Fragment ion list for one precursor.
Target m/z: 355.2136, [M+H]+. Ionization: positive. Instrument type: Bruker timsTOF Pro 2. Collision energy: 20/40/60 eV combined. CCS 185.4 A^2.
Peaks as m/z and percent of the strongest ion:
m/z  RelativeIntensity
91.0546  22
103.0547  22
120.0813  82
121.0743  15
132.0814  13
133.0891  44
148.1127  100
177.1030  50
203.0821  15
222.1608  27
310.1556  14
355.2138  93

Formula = C20H26N4O2
Groups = amide, tertiary amine, urea, benzene ring
Smiles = CN(C)CC(NC(=O)CNC(=O)NCc1ccccc1)c1ccccc1
